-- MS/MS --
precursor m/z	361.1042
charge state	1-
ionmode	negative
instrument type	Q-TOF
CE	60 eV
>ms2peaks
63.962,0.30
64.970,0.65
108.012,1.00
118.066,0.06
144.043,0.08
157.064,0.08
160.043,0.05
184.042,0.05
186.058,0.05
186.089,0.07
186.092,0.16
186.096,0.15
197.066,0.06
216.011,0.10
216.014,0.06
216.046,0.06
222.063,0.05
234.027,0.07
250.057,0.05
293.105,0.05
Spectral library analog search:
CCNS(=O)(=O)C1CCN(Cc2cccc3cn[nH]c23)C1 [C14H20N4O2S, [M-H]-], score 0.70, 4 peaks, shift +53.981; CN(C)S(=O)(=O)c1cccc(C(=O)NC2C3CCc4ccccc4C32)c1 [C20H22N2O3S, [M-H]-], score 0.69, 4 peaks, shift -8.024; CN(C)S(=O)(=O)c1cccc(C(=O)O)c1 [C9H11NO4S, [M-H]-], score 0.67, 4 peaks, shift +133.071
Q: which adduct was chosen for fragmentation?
[M-H]-
What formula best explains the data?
C15H20F2N2O4S
Main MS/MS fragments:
186.092 C12H12NO-, 118.066 C8H8N-, 108.012 C2H6NO2S-, 64.970 HO2S-, 63.962 O2S-
Putative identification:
3-[(3S)-3-(difluoromethoxy)pyrrolidine-1-carbonyl]-N-ethyl-4-methylbenzene-1-sulfonamide
Suggested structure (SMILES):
C1C(OC(F)F)CCN1C(=O)c1cc(S(=O)(=O)NCC)ccc1C
